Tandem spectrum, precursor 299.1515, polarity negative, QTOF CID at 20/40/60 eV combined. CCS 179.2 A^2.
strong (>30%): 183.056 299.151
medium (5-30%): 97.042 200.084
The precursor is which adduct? [M-H]-. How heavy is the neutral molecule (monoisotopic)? 300.1586. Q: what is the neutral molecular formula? C16H20N4O2. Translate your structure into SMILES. CC(C)(C)NC(=O)Cn1cc(C(N)=O)c(-c2ccccc2)n1.
